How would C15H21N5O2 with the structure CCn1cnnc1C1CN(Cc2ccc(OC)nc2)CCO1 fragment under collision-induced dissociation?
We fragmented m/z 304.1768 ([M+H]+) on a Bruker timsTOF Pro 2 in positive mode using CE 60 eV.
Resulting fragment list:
MZ,Int.,annotation
65.039,6,
67.055,10,
77.039,6,C6H5+
78.034,13,C5H4N+
92.050,9,C6H6N+
93.058,20,C6H7N+
94.066,88,C6H8N+
122.060,100,C7H8NO+
CCS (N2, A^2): 171.3
